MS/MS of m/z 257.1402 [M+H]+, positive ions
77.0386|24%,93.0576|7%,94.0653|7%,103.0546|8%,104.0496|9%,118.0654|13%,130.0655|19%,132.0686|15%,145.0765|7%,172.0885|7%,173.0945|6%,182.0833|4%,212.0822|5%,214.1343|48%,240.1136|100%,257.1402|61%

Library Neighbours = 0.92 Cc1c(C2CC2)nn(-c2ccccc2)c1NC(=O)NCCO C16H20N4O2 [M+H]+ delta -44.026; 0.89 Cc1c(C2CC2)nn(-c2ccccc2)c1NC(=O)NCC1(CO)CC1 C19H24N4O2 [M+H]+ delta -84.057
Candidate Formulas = C6H18ClFN8 (+0.9 ppm), C14H16N4O (+2.0 ppm), C10H21FO6 (+2.8 ppm), C12H21N2O2P (-4.5 ppm), C9H16F4N4 (+7.1 ppm); 14 CHNOPSFCl formulas within 10 ppm
Formula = C14H16N4O
Fragments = 240.1136 C14H14N3O+, 214.1343 C13H16N3+, 77.0386 C6H5+
Diagnostic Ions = 77.0386 = phenyl
Name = (3-cyclopropyl-4-methyl-1-phenyl-1H-pyrazol-5-yl)urea
Smiles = Cc1c(C2CC2)nn(-c2ccccc2)c1NC(N)=O
Instrument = Bruker timsTOF Pro 2
Collision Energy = 20/40/60 eV combined
Ccs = 160.6
